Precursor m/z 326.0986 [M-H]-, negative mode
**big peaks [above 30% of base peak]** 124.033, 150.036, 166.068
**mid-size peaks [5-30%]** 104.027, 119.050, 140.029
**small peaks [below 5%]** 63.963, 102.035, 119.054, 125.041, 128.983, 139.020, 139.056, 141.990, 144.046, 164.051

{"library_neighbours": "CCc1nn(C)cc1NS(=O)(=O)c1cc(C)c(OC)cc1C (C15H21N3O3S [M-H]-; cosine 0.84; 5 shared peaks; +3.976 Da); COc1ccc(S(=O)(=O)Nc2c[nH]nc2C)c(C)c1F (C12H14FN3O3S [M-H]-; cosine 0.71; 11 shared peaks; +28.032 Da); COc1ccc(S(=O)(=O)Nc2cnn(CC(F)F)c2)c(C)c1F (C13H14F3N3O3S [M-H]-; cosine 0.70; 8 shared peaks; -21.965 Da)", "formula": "C14H18FN3O3S", "groups": "methoxy, sulfonamide, benzene ring, pyrazole, aryl fluoride", "smiles": "CCc1nn(C)cc1NS(=O)(=O)c1ccc(OC)c(F)c1C", "name": "N-(3-ethyl-1-methyl-1H-pyrazol-4-yl)-3-fluoro-4-methoxy-2-methylbenzene-1-sulfonamide", "instrument": "Bruker timsTOF Pro 2", "collision_energy": "60 eV", "ccs": "174.6"}
